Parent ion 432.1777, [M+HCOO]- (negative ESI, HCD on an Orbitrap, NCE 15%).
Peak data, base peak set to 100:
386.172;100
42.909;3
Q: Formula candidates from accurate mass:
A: C20H25N3O5 (+0.2 ppm), C18H27F2N3O2S (+0.8 ppm), C13H31ClN5O4P (-1.9 ppm), C13H28ClF2N7S (+3.0 ppm), C21H26FN3OS (+3.7 ppm); 40 CHNOPSFCl formulas within 5 ppm
Q: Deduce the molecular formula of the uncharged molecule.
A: C20H25N3O5
Q: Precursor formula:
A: C21H26N3O7-
Q: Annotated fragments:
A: 386.172 C20H24N3O5-
Q: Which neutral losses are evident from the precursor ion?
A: CH2O2 (formic acid from the adduct) to 386.172
Q: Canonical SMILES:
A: O=C(CCN1C(=O)NC2(CCCC2)C1=O)NCCc1ccc2c(c1)OCCO2
